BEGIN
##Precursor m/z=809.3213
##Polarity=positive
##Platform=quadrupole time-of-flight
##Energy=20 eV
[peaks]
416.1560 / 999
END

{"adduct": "[2M+Na]+", "neutral_mass": "393.1664", "formula": "C20H22F3N3O2", "precursor_ion": "C40H44F6N6NaO4+"}
